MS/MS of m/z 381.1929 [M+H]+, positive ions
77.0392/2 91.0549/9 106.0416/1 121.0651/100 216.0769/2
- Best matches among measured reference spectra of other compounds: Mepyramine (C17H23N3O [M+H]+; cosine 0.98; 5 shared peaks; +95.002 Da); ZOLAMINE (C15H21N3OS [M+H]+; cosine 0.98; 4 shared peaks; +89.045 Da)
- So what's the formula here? C21H24N4O3
- Which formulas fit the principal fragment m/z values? 121.0651 C8H9O+, 91.0549 C7H7+
- Which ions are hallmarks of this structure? 91.0549 = benzyl/tropylium, 77.0392 = phenyl
- SMILES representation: c1c(CN(CCN(C)C)C(=O)c2cc(-c3cccnc3)on2)cccc1OC
- Instrument: Bruker timsTOF Pro 2
- Which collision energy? 40 eV
- Collision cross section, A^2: 197.2
